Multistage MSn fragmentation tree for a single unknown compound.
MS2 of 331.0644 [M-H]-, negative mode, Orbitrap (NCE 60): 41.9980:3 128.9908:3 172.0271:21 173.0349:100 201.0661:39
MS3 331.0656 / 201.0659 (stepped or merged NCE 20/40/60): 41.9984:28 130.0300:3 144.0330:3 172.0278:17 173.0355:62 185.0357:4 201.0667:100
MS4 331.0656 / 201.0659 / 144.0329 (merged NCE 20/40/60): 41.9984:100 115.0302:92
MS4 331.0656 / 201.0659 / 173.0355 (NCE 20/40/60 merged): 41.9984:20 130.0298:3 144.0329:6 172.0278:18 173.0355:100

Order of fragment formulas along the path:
C17H13ClFN2O2-, minus C6H4ClF gives C11H9N2O2-, minus C3H5O gives C8H4N2O-
C17H13ClFN2O2-, minus C6H4ClF gives C11H9N2O2-, minus C2H4 gives C9H5N2O2-
1. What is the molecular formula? C17H14ClFN2O2
2. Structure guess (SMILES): CCN1C(=O)Cc2cc(NC(=O)c3c(F)cccc3Cl)ccc21
